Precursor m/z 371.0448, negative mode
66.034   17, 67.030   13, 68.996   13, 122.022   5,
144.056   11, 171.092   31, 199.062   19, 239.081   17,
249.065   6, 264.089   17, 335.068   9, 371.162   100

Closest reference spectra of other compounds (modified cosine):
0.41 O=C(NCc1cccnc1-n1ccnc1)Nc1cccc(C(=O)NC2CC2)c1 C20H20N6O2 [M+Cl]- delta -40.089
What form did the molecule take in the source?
[M+Cl]-
Exact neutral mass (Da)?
336.0755
Formula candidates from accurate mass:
C11H18ClN4O4P (-0.1 ppm), C13H15F3N2O3S (-0.4 ppm), C10H14ClFN6O4 (+1.5 ppm), C16H14F2N2O2S (+3.0 ppm), C10H16N4O7S (+4.3 ppm); 50 CHNOPSFCl formulas within 5 ppm
Best-fit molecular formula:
C13H15F3N2O3S
Candidate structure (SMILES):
O=C(CC(=O)N1CCOC(c2cccs2)C1)NCC(F)(F)F
Molecule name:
3-oxo-3-[2-(thiophen-2-yl)morpholin-4-yl]-N-(2,2,2-trifluoroethyl)propanamide
MS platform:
Orbitrap ID-X, MSn scans merged into one pseudo-MS2
Which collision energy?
merged NCE 20/30/40/60
